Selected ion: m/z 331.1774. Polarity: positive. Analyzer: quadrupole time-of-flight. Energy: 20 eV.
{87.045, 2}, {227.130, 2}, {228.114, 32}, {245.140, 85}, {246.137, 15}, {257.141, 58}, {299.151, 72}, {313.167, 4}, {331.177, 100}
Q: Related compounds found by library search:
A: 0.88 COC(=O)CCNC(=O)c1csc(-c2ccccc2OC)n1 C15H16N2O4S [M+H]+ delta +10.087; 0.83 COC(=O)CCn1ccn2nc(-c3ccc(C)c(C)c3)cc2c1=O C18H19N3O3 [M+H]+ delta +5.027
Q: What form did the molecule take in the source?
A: [M+H]+
Q: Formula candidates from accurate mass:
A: C10H28ClN6O2P (+0.4 ppm), C14H23FN4O4 (-0.6 ppm), C17H22N4O3 (+2.8 ppm), C17H30O2S2 (+4.2 ppm), C14H26ClF3N2O (+4.7 ppm); 37 CHNOPSFCl formulas within 10 ppm
Q: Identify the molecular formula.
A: C17H22N4O3
Q: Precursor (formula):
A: C17H23N4O3+
Q: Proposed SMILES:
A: COC(=O)CCNC(=O)c1nc(C)n(-c2ccccc2C(C)C)n1
